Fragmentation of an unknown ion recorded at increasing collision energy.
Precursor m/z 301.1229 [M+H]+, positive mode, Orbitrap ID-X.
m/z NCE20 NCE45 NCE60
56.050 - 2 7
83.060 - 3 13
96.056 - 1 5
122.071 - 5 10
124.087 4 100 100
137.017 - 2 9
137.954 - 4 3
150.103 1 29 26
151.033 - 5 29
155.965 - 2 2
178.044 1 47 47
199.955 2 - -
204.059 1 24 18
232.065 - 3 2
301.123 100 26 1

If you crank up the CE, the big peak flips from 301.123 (C14H17N6S+) to 124.087 (C6H10N3+).
Question: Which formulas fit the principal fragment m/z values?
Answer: 204.059 C10H10N3S+, 178.044 C8H8N3S+, 150.103 C8H12N3+, 124.087 C6H10N3+, 122.071 C6H8N3+, 83.060 C4H7N2+
Question: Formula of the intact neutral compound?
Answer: C14H16N6S
Question: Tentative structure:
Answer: Cn1ccnc1N1CCN(c2nc3cnccc3s2)CC1
